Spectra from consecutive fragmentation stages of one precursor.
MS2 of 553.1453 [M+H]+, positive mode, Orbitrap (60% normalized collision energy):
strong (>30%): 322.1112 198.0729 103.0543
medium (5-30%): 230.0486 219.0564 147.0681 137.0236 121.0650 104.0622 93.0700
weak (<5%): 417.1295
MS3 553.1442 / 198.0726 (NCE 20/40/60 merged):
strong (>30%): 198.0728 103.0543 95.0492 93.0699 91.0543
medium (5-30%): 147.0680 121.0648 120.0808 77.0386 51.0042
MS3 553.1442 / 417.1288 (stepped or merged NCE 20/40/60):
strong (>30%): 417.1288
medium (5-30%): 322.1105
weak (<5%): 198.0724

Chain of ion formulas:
C28H24ClF2N4O4+, minus C18H14ClN3O3 gives C10H10F2NO+
C28H24ClF2N4O4+, minus C7H4O3 gives C21H20ClF2N4O+
1. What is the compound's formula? C28H23ClF2N4O4
2. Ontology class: Anilides
3. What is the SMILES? Cc1cnc(Cl)nc1-c1ccc(N(Cc2ccc(CNC(=O)C(F)F)cc2)C(=O)c2ccc(O)cc2O)cc1
